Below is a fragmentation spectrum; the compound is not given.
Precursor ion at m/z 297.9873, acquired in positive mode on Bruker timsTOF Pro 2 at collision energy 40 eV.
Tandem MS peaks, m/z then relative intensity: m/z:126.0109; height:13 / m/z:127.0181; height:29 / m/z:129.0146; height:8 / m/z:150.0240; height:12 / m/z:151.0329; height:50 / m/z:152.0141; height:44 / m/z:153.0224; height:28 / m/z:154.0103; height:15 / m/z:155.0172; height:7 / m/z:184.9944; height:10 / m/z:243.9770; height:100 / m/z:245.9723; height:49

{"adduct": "[M+H-NH3]+", "formula": "C11H11ClN4OS2", "smiles": "NC(=O)CCSc1nnc(Nc2ccccc2Cl)s1", "name": "3-({5-[(2-chlorophenyl)amino]-1,3,4-thiadiazol-2-yl}sulfanyl)propanamide"}
